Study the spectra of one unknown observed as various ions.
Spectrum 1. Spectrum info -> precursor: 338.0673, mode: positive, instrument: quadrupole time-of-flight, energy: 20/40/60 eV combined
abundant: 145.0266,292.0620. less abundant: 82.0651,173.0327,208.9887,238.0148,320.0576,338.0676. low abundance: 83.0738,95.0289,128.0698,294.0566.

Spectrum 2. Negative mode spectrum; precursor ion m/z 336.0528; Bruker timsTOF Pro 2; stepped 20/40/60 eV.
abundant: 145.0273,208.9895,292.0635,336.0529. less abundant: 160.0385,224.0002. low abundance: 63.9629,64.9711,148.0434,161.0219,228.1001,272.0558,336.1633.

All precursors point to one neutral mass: 337.0600 from 338.0673 as [M+H]+; 337.0601 from 336.0528 as [M-H]-.
1. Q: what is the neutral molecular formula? C13H14F3NO4S
2. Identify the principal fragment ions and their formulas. from the [M-H]- precursor, 292.0635 C12H13F3NO2S-, 224.0002 C7H5F3NO2S-, 208.9895 C7H4F3O2S-, 145.0273 C7H4F3-
3. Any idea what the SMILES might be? C1CN(S(=O)(=O)c2cccc(C(F)(F)F)c2)CCC1C(=O)O
